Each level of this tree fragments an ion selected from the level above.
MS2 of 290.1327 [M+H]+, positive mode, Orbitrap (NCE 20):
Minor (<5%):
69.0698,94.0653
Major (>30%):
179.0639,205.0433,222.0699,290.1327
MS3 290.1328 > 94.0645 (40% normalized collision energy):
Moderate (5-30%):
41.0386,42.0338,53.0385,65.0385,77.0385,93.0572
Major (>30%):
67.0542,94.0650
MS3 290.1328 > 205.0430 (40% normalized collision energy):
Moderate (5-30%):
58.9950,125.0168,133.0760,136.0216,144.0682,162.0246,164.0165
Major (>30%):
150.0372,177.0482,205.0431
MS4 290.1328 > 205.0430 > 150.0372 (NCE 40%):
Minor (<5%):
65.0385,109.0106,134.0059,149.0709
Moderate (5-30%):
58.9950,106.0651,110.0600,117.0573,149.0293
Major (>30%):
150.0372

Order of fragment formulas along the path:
C15H20N3OS+ -(C9H12N2OS)-> C6H8N+
C15H20N3OS+ -(C5H11N)-> C10H9N2OS+ -(C2HNO)-> C8H8NS+
{"formula": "C15H19N3OS", "smiles": "Cc1cc(C(=O)NC2(C)CCC2)c(C)n1-c1nccs1"}
